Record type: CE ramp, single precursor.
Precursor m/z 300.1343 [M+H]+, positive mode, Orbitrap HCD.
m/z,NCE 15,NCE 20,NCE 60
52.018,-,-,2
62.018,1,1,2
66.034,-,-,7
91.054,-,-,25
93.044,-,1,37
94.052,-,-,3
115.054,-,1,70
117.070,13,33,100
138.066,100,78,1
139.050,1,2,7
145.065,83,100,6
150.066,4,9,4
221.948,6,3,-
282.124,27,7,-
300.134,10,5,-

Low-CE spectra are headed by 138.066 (C6H8N3O+); high-CE spectra are headed by 117.070 (C9H9+).
1. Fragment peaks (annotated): 282.124 C16H16N3O2+; 145.065 C10H9O+; 138.066 C6H8N3O+; 117.070 C9H9+; 115.054 C9H7+; 93.044 C5H5N2+; 91.054 C7H7+
2. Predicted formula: C16H17N3O3
3. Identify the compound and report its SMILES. Cc1cc(C(=O)NCC(Cc2ccccc2)C(=O)O)ncn1
